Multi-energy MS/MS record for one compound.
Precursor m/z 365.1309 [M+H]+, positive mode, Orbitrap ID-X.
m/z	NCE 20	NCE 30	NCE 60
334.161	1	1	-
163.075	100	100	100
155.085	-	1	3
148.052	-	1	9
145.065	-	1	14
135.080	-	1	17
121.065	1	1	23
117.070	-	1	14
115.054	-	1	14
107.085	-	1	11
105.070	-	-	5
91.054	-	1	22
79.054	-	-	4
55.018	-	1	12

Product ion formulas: 163.075 C10H11O2+; 145.065 C10H9O+; 135.080 C9H11O+; 121.065 C8H9O+; 117.070 C9H9+; 115.054 C9H7+; 107.085 C8H11+; 91.054 C7H7+
Composition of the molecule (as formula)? C18H18F2N2O4
Assigned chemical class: Benzenoids > Benzene and substituted derivatives > Phenylacetamides
Can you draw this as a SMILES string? CCc1c(C(=O)NNC(=O)C(O)c2cc(F)cc(F)c2)ccc(O)c1C
